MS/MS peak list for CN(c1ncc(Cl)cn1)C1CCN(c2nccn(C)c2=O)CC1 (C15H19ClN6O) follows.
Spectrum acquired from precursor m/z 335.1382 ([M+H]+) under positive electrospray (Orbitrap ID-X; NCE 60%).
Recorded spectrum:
m/z,rel. int.
138.066,1.000
164.082,0.276
111.055,0.173
192.113,0.117
67.054,0.061
126.066,0.051
55.054,0.049
175.087,0.039
83.060,0.037
163.087,0.031
177.090,0.028
127.050,0.027
